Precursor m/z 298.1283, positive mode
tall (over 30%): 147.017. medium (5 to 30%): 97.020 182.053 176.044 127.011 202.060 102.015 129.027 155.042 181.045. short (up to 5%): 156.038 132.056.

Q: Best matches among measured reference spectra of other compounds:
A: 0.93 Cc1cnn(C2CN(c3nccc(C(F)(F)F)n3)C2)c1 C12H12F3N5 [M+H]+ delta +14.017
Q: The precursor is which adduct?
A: [M+H]+
Q: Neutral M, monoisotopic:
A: 297.1201
Q: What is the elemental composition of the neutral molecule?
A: C13H14F3N5
Q: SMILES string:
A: Cc1cc(C)n(C2CN(c3nccc(C(F)(F)F)n3)C2)n1
Q: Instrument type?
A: Bruker timsTOF Pro 2
Q: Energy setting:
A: 60 eV
Q: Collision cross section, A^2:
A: 167.6
